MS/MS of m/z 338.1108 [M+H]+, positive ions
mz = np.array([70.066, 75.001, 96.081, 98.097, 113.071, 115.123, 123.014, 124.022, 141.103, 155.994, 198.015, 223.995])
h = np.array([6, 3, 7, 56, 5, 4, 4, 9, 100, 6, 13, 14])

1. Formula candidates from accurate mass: C14H19N5OS2 (+1.2 ppm), C16H17F2N3OS (-7.5 ppm), C14H16FN5O2S (+7.9 ppm), C9H17FN7O4P (-8.4 ppm); 71 CHNOPSFCl formulas within 10 ppm
2. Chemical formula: C14H19N5OS2
3. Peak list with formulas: 223.995 C8H6N3OS2+; 198.015 C7H8N3S2+; 141.103 C7H13N2O+; 98.097 C6H12N+; 96.081 C6H10N+
4. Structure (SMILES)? Cc1ccsc1-c1nsc(NC(=O)NC2CCN(C)CC2)n1
5. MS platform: Bruker timsTOF Pro 2
6. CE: 40 eV
7. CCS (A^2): 181.2
